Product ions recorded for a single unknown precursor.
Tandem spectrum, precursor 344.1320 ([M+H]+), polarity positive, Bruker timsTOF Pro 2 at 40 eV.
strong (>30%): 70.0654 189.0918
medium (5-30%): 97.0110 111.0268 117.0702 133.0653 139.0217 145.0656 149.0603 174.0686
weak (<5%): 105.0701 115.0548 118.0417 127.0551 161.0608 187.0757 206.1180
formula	C19H21NO3S
smiles	O=C(CCc1ccsc1)N1CCCC1c1cccc2c1OCCO2
